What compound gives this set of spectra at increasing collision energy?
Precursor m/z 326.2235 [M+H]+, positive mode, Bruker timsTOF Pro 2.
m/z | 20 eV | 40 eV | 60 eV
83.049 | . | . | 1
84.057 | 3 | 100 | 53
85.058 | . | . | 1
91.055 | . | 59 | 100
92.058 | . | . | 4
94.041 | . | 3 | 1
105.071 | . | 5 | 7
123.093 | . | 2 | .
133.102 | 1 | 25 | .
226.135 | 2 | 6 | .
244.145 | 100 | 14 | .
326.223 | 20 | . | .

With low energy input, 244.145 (C14H18N3O+) is the prominent product ion; with high energy input, 91.055 (C7H7+) is.
Formula	C20H27N3O
Smiles	CC(C)C(C(=O)Nc1ccn(C2CCCCC2)n1)c1ccccc1
